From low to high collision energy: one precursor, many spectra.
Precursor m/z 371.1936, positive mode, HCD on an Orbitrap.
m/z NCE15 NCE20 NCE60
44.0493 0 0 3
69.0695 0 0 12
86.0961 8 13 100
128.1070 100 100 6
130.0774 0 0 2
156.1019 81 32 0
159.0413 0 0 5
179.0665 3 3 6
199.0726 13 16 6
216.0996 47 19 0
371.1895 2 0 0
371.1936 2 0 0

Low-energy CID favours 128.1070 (C7H14NO+), whereas high-energy CID favours 86.0961 (C5H12N+).
ADDUCT	[M+H]+
FRAGMENTS	216.0996 C11H13F3N+; 199.0726 C11H10F3+; 156.1019 C8H14NO2+; 128.1070 C7H14NO+; 86.0961 C5H12N+; 69.0695 C5H9+
FORMULA	C19H25F3N2O2
SMILES	CCC(C)C(NC(C)=O)C(=O)NC1CC(c2ccc(C(F)(F)F)cc2)C1
